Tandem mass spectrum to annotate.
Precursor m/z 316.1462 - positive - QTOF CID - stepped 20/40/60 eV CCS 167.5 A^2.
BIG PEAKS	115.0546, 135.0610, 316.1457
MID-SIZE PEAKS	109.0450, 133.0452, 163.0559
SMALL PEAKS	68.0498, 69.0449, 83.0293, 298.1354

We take [M+H]+, so the intact neutral weighs 316.1462 - 1.0073 = 315.1389 Da.
34 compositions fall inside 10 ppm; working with C17H18FN3O2 (+2.0 ppm; RDBE 10).
The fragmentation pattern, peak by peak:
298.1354 C17H17FN3O+, loss of water (H2O)
163.0559 C10H8FO+, loss of C7H11N3O
135.0610 C9H8F+, loss of C8H11N3O2
133.0452 C9H6F+, loss of C8H13N3O2
115.0546 C9H7+, loss of C8H12FN3O2
109.0450 C7H6F+, loss of C10H13N3O2; fluorobenzyl
Fragments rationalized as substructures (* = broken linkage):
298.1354 *C1CC(NC(=O)C2(c3ccccc3F)CC2)C1n1cccn1
163.0559 *C(=O)C1(c2ccccc2F)CC1
135.0610 *C1(c2ccccc2F)CC1
133.0452 *C1(c2ccccc2F)CC1
Assigned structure O=C(NC1CC(O)C1n1cccn1)C1(c2ccccc2F)CC1; molecular formula C17H18FN3O2.
